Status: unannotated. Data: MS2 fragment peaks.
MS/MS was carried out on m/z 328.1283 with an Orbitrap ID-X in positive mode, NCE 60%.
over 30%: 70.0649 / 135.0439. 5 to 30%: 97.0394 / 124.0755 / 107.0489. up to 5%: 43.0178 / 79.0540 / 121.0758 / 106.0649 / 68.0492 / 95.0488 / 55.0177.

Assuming [M+H]+, what neutral mass results? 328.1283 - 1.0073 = 327.1210 Da.
Filtering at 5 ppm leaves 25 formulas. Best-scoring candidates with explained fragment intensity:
C12H18ClN7O2 -0.1 ppm, 100%
C11H18N7O3P +0.5 ppm, 100%
C17H17N3O4 -2.7 ppm, 100%
Tie-break: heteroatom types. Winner C17H17N3O4 (-2.7 ppm, RDBE 11); runner-up C12H18ClN7O2 needs more element kinds.
Fragments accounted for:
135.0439 C8H7O2+, loss of C9H11N3O2
124.0755 C7H10NO+, loss of C10H8N2O3
107.0489 C7H7O+, loss of C10H11N3O3
97.0394 C4H5N2O+, loss of C13H13NO3
70.0649 C4H8N+, loss of C13H10N2O4; pyrrolinium (proline/pyrrolidine immonium)
Identified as O1CC(C(=O)N2CCC(Oc3cccnn3)C2)Oc2ccccc21 (molecular formula C17H17N3O4).
